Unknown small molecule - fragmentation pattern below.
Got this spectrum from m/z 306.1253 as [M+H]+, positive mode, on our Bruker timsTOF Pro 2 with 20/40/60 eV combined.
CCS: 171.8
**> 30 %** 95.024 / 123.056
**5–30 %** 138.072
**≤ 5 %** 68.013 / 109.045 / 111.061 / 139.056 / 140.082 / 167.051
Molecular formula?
C15H16FN3O3
Translate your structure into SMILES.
CCn1cc(C(=O)NC(C(=O)O)c2ccc(F)c(C)c2)cn1
